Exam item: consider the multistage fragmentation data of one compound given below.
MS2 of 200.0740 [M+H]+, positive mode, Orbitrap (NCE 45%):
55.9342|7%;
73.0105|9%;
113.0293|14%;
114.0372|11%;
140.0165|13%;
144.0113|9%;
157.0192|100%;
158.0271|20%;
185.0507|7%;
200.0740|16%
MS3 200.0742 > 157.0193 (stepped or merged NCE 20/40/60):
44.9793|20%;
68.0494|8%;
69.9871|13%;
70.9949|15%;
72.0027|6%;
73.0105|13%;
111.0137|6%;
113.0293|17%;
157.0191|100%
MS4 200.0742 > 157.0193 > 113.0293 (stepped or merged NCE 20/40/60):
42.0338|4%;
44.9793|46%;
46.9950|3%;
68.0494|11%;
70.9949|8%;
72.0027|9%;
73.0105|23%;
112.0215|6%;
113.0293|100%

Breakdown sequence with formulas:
C9H14NO2S+ -(C3H7)-> C6H7NO2S+ -(CO2)-> C5H7NS+
formula	C9H13NO2S
smiles	Cc1nc(CC(C)C)sc1C(=O)O
